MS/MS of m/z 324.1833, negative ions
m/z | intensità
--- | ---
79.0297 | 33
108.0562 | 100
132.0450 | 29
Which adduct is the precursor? [M-H]-. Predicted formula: C18H23N5O. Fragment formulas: 132.0450 C8H6NO-, 108.0562 C5H6N3-, 79.0297 C4H3N2-. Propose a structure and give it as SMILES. Cc1ccccc1NC(=O)N1CCC(N(C)c2ccncn2)CC1. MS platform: Orbitrap ID-X. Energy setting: NCE 45%.
